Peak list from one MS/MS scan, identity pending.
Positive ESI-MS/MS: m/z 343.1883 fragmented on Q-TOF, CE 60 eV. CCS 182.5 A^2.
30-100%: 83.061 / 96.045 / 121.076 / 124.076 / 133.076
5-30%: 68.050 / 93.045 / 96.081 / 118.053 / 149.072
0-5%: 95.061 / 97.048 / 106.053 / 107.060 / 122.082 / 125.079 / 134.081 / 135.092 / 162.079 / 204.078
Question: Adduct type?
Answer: [M+H]+
Question: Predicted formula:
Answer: C17H22N6O2
Question: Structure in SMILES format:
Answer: CCN1C(=O)CC(CNC(=O)c2cnc(C)cn2)C1c1nccn1C
